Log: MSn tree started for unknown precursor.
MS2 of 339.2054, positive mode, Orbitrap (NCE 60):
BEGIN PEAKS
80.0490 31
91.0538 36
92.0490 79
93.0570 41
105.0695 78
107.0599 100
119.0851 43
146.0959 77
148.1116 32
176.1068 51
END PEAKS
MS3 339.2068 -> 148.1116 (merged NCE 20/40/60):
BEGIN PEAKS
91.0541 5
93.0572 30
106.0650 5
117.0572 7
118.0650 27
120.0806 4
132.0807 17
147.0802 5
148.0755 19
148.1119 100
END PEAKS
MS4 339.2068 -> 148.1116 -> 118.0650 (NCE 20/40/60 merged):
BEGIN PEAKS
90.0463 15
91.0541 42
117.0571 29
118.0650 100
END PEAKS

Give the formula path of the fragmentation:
C21H27N2O2+ -(C11H13NO2)-> C10H14N+ -(C2H6)-> C8H8N+
- Identify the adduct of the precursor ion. [M+H]+
- State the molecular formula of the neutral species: C21H26N2O2
- In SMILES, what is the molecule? Cc1ccccc1CCC(=O)NC(c1cccnc1)C1CCOCC1
